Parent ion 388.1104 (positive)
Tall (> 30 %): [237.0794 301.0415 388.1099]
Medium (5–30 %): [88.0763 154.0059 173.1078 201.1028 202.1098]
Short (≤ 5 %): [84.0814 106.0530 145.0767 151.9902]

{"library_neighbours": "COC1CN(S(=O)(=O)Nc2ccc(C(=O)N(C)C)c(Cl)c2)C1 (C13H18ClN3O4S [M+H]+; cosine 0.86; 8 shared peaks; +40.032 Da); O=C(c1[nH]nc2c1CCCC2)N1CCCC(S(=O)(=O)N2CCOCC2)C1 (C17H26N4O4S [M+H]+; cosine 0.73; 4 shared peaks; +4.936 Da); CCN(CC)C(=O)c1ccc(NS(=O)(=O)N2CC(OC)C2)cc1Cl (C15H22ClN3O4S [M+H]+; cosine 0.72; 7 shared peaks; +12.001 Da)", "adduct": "[M+H]+", "formula": "C16H22ClN3O4S", "smiles": "COC1CN(S(=O)(=O)Nc2ccc(C(=O)N3CCCCC3)c(Cl)c2)C1", "instrument": "Bruker timsTOF Pro 2", "collision_energy": "stepped 20/40/60 eV", "ccs": "193.9"}
